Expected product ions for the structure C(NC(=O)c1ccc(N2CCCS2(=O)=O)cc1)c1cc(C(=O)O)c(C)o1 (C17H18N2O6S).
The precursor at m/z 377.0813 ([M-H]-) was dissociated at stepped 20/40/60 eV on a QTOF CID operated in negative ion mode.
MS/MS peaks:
**+++ [above 30% of base peak]** 377.082
**++ [5-30%]** 110.062,185.072,212.060,213.103,239.056,240.091,241.098,267.115,269.130,305.097,333.092
